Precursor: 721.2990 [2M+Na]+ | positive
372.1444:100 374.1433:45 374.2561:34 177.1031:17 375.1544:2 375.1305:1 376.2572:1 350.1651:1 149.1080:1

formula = C18H24ClN3O2
fragments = 372.1444 C18H24ClN3NaO2+, 177.1031 C10H13N2O+
groups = amide; tertiary amine; benzene ring; piperidine; aryl chloride
smiles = C1CCCCN1C1(C(N)=O)CCN(C(=O)c2ccccc2Cl)CC1
name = 1'-(2-chlorobenzoyl)-[1,4'-bipiperidine]-4'-carboxamide
instrument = Bruker timsTOF Pro 2
collision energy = 20/40/60 eV combined
ccs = 267.0
